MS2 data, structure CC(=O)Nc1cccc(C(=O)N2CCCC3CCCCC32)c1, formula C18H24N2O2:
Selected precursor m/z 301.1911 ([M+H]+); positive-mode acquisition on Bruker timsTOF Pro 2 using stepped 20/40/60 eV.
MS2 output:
301.192	88 "C18H25N2O2+"
162.055	100 "C9H8NO2+"
134.060	31 "C8H8NO+"
93.034	6 "C6H5O+"
92.049	16 "C6H6N+"
81.070	8 "C6H9+"
79.054	6 "C6H7+"
65.038	4 "C5H5+"
Collision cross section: 175.2
